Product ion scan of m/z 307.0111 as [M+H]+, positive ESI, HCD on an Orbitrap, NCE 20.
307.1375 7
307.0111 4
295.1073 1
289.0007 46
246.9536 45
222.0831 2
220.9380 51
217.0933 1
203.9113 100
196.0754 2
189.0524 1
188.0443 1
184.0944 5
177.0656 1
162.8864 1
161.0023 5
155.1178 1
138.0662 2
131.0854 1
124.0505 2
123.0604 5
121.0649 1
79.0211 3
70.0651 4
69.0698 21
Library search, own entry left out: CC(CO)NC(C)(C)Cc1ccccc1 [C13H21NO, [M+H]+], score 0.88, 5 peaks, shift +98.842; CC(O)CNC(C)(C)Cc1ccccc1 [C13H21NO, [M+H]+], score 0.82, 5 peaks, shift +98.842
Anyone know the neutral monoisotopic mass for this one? 306.0038
Chemical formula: C10H15BrN2O2S
Propose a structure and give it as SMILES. Cc1nsc(Br)c1C(=O)NC(C)CC(C)O
